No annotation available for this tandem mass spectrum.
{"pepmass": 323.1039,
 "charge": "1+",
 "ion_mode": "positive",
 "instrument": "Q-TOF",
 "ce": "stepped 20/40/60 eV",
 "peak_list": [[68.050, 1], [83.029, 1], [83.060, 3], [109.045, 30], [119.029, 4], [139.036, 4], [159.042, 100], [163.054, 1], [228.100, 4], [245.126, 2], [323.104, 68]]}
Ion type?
[M+H]+
Provide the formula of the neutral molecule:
C13H17F3N2O2S
Top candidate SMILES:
CS(=O)(=O)NC1CCN(Cc2ccc(C(F)(F)F)cc2)C1
